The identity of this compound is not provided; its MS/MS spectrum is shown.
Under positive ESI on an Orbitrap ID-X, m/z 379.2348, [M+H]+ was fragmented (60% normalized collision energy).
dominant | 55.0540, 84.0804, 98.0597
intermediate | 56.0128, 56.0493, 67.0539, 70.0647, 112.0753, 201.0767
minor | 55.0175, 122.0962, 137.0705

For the [M+H]+ case the neutral comes to 379.2348 - 1.0073 = 378.2275 Da.
Filtering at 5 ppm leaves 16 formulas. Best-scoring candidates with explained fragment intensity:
C19H30N4O4 +2.2 ppm, 97%
C17H35N2O5P -2.2 ppm, 98%
C17H27FN8O -4.4 ppm, 100%
Rather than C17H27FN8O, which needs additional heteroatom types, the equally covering C19H30N4O4 is selected (+2.2 ppm, RDBE 7).
Product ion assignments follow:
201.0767 C10H9N4O+, loss of C9H22O3
112.0753 C6H10NO+, loss of C13H21N3O3
98.0597 C5H8NO+, loss of C14H23N3O3
84.0804 C5H10N+, loss of C14H21N3O4; tetrahydropyridinium (piperidine type)
70.0647 C4H8N+, loss of C15H23N3O4; pyrrolinium (proline/pyrrolidine immonium)
67.0539 C5H7+, loss of C14H24N4O4
56.0493 C3H6N+, loss of C16H25N3O4
56.0128 C2H2NO+, loss of C17H29N3O3
55.0540 C4H7+, loss of C15H24N4O4
The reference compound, c1(C2CCN(C(=O)N3CCCC3)CC2)nc(C2(COC)CCOCC2)no1, has the formula C19H30N4O4.
